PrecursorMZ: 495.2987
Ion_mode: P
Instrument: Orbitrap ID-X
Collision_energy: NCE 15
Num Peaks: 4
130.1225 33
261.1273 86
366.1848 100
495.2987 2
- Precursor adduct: [M]+
- From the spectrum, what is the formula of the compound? C33H39N2O2+
- Classification: Benzenoids > Benzene and substituted derivatives > Anilides
- What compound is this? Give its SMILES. Cc1ccc(-c2ccc3c(c2)C=C(C(=O)Nc2ccc(C[N+](C)(C)C4CCOCC4)cc2)CCC3)cc1
